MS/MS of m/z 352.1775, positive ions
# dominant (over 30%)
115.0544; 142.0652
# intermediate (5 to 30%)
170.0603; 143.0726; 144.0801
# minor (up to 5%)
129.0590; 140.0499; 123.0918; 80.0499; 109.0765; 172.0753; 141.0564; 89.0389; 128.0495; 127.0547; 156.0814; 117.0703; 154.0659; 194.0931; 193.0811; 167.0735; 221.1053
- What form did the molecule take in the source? [M+H]+
- Elemental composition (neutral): C19H21N5O2
- Compute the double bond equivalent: 12
- Enter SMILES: COCCn1nnc2c1CCN(C(=O)c1cnc3ccccc3c1C)C2
- Instrument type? Bruker timsTOF Pro 2
- Collision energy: 60 eV
- Collision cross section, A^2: 186.2
